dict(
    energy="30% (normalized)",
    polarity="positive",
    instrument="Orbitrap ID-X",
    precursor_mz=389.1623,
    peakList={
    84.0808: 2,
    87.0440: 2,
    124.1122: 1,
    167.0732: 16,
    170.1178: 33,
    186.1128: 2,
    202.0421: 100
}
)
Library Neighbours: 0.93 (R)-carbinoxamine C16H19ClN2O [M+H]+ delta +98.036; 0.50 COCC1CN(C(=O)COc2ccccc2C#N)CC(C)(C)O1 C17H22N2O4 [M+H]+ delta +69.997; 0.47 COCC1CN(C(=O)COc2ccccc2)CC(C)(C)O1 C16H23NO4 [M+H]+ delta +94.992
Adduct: [M+H]+
Neutral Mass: 388.1554
Candidate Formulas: C21H25ClN2O3 (-0.9 ppm), C15H26F2O9 (+1.4 ppm), C16H25ClF4N2O2 (+2.5 ppm), C22H20F4N2 (-3.2 ppm); 54 CHNOPSFCl formulas within 5 ppm
Formula: C21H25ClN2O3
Diagnostic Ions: 84.0808 = tetrahydropyridinium (piperidine type)
Class: Benzene and substituted derivatives / Benzylethers
Groups: carboxylic acid; tertiary amine; benzene ring; pyridine; piperidine; aryl chloride
Smiles: O=C(O)CCCN1CCC(OC(c2ccc(Cl)cc2)c2ccccn2)CC1
Name: Bepotastine
